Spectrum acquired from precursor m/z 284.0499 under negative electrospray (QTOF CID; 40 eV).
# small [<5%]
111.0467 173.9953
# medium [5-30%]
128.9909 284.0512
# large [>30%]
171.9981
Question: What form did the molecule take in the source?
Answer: [M-H]-
Question: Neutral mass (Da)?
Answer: 285.0568
Question: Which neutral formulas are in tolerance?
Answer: C12H5F2N7 (-1.0 ppm), C13H13ClFNO3 (+1.3 ppm), C8H17Cl2N5S (-3.5 ppm), C9H11F4N3OS (+4.5 ppm), C8H16ClN3O4S (+7.6 ppm); 41 CHNOPSFCl formulas within 10 ppm
Question: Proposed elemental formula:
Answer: C13H13ClFNO3
Question: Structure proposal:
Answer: O=C(NC1CCCC1C(=O)O)c1ccc(F)c(Cl)c1
Question: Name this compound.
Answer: rac-(1R,2S)-2-(3-chloro-4-fluorobenzamido)cyclopentane-1-carboxylic acid
